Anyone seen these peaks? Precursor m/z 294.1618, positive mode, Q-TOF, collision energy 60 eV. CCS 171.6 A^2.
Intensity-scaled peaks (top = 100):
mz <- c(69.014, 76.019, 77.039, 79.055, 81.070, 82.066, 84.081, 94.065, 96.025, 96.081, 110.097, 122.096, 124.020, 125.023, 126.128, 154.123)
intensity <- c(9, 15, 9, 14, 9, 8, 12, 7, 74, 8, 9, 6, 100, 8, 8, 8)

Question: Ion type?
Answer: [M+H]+
Question: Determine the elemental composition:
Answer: C15H20FN3O2
Question: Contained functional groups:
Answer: amide, tertiary amine, pyridine, piperidine, morpholine, aryl fluoride
Question: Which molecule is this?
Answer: 3-fluoro-N-({octahydropyrido[2,1-c][1,4]oxazin-3-yl}methyl)pyridine-4-carboxamide
Question: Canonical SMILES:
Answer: C(=O)(NCC1CN2CCCCC2CO1)c1ccncc1F
